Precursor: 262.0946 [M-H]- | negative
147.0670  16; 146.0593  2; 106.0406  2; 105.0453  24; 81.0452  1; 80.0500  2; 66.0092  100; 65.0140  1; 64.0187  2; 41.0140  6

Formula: C11H13N5O3
Precursor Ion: C11H12N5O3-
Fragments: 147.0670 C7H7N4-
Groups: carboxylic acid, amide, pyrimidine
Smiles: n1c(C(=O)N(C)CC(=O)O)nn2c(C)cc(C)nc12
Instrument: Orbitrap ID-X
Collision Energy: NCE 60%
